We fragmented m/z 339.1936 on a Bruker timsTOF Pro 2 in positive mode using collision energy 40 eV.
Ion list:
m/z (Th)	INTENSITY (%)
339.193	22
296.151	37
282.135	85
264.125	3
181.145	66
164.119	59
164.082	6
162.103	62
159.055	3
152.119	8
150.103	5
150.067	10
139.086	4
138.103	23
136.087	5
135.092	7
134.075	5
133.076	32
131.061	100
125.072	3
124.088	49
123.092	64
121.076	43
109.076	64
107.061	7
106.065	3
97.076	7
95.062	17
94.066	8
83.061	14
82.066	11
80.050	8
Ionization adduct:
[M+H]+
Neutral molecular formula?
C18H22N6O
Major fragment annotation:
282.135 C15H16N5O+; 181.145 C9H17N4+; 164.119 C9H14N3+; 162.103 C9H12N3+; 131.061 C8H7N2+; 124.088 C6H10N3+; 123.092 C7H11N2+; 109.076 C6H9N2+
Name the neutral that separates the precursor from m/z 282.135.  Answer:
C3H7N
Molecular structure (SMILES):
CN1CC(NC(=O)Cc2ccc3[nH]ncc3c2)C(c2cncn2C)C1
